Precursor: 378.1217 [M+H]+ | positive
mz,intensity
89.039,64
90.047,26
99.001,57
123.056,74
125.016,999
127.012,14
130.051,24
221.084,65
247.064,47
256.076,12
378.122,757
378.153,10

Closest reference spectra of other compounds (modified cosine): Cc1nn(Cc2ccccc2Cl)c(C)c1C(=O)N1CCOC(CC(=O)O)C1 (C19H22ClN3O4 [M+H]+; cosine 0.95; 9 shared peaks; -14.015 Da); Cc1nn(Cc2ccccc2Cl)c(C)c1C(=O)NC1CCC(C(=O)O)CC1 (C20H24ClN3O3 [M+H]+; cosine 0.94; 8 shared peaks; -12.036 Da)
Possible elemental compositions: C18H20ClN3O4 (+0.5 ppm), C11H14F3N9O3 (-7.3 ppm), C11H20Cl2F3N7 (+9.3 ppm); 119 CHNOPSFCl formulas within 10 ppm
Top-ranked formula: C18H20ClN3O4
Can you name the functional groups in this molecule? carboxylic acid; amide; benzene ring; morpholine; pyrazole; aryl chloride
Q: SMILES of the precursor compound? Cc1nn(Cc2ccccc2Cl)c(C)c1C(=O)N1CCOC(C(=O)O)C1
MS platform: Bruker timsTOF Pro 2
Which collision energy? stepped 20/40/60 eV
Collision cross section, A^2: 182.6
